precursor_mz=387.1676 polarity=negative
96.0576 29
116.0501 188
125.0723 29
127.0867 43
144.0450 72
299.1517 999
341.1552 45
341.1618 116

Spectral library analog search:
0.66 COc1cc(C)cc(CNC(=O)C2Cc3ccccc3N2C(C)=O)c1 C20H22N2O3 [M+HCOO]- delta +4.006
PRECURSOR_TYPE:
[M+HCOO]-
Candidate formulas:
C18H22N4O3 (+0.6 ppm), C12H24F2N4O5 (-6.1 ppm), C16H21F3N4O (+7.7 ppm), C14H18N10O (+8.5 ppm); 49 CHNOPSFCl formulas within 10 ppm
Neutral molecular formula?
C18H22N4O3
Which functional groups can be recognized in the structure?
amide, methoxy, benzene ring, pyrazole
Which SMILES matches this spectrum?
COCCn1cc(CNC(=O)C2Cc3ccccc3N2C(C)=O)cn1
MS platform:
Bruker timsTOF Pro 2
Collision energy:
20/40/60 eV combined
CCS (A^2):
194.5
